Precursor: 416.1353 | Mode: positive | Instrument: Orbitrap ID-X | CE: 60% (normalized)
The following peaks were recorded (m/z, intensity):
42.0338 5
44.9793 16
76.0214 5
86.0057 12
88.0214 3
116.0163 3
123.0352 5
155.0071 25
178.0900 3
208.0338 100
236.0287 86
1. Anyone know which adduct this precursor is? [M+H]+
2. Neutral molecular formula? C20H19F2N5OS
3. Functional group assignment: amide; aniline nitrogen; benzene ring; pyridine; piperazine; thiazole; aryl fluoride
4. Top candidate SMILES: Cc1nc(Nc2ccc(F)cn2)sc1C(=O)N1CCN(c2ccc(F)cc2)CC1
5. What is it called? 5-FLUORO-N-{5-[4-(4-FLUOROPHENYL)PIPERAZINE-1-CARBONYL]-4-METHYL-1,3-THIAZOL-2-YL}PYRIDIN-2-AMINE
